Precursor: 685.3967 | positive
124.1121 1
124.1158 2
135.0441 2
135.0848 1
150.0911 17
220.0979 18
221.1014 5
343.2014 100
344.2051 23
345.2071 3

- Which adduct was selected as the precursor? [2M+H]+
- what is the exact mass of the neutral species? 342.1943
- Determine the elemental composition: C20H26N2O3
- What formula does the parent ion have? C40H53N4O6+
- Which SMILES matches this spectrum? CCn1c(C)cc(C(=O)N2CC(O)CC2c2cccc(OC)c2)c1C
- Which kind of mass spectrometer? Bruker timsTOF Pro 2
- Energy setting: 40 eV
- CCS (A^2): 258.8
